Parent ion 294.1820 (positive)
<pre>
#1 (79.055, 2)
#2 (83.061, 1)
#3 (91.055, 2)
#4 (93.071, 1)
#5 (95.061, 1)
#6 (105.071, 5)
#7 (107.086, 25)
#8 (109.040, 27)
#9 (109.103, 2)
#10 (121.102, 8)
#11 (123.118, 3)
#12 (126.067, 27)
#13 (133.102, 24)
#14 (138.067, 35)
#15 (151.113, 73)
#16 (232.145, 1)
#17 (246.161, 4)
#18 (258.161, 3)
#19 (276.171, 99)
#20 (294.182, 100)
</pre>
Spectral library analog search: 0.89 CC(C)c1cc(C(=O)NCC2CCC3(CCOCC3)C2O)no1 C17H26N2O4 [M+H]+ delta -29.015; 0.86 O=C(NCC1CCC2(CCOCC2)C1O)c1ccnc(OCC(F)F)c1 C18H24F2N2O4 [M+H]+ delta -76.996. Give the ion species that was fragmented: [M+H]+. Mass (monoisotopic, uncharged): 293.1739. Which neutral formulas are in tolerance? C15H23N3O3 (+2.7 ppm), C13H28NO4P (-3.0 ppm), C9H24N7O2P (+6.2 ppm), C8H20FN9O2 (+7.9 ppm), C10H21F2N7O (-9.7 ppm); 14 CHNOPSFCl formulas within 10 ppm. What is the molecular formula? C15H23N3O3. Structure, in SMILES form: Cn1nccc1C(=O)NCC1CCC2(CCOCC2)C1O. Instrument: Bruker timsTOF Pro 2. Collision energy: 20 eV. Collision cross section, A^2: 177.3.
